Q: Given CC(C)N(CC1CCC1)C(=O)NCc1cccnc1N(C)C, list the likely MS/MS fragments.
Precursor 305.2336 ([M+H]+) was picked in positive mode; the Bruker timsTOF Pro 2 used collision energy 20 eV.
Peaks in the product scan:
strong (>30%): 178.0981 [C9H12N3O+] 135.0924 [C8H11N2+]
medium (5-30%): 123.0924 [C7H11N2+] 305.2344 [C17H29N4O+] 128.1441 [C8H18N+]
weak (<5%): 154.1232 [C9H16NO+]
Ion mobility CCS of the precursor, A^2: 178.5
